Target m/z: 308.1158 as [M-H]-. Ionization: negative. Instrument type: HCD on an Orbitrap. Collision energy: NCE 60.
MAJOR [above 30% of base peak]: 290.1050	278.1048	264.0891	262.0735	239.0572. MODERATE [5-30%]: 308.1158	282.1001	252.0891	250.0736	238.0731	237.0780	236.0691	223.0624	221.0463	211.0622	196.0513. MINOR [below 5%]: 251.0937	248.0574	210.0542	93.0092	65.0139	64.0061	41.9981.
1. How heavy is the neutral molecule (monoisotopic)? 309.1226
2. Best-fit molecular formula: C16H15N5O2
3. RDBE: 12
4. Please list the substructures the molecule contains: aniline nitrogen; benzene ring; morpholine; pyrimidine
5. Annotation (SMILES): c1cccc(-c2nc(=O)c3cnc(N4CCOCC4)nc3[nH]2)c1
